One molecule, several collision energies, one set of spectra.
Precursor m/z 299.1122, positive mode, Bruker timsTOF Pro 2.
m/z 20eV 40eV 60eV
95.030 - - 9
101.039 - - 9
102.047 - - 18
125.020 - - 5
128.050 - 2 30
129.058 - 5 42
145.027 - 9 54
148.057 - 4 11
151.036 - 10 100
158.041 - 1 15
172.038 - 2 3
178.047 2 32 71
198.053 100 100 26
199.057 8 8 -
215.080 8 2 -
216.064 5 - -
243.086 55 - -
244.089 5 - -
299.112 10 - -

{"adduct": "[M+H]+", "fragments": "243.086 C10H10F3N4+, 145.027 C7H4F3+", "formula": "C13H13F3N4O", "name": "N-({1-[3-(trifluoromethyl)phenyl]-1H-1,2,3-triazol-4-yl}methyl)propanamide", "smiles": "CCC(=O)NCc1cn(-c2cccc(C(F)(F)F)c2)nn1"}
